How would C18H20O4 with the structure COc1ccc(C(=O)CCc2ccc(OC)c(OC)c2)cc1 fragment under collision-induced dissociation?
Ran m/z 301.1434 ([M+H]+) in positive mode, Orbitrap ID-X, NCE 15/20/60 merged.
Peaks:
91.054 39
107.049 121
108.057 66
135.044 34
136.052 27
151.075 999
301.141 29
